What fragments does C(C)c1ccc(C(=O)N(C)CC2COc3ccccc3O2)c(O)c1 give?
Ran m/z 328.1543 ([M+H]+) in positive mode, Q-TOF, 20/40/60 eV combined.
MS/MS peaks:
large (> 30 %): 149.0602 [C9H9O2+] 180.1024 [C10H14NO2+]. medium (5–30 %): 77.0388 [C6H5+] 91.0544 [C7H7+] 103.0545 [C8H7+] 328.1546 [C19H22NO4+]. small (≤ 5 %): 121.0651 [C8H9O+] 134.0367 [C8H6O2+].
